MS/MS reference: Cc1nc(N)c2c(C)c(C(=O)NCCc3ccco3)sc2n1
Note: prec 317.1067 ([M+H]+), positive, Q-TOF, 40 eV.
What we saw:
mz | int
67.0546 | 92
95.0493 | 331
137.0176 | 455
163.0332 | 202
165.0124 | 149
178.0443 | 487
179.0519 | 898
193.0683 | 78
206.0391 | 999
223.0665 | 135
235.0665 | 80
317.1052 | 71
Ion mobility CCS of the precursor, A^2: 176.9
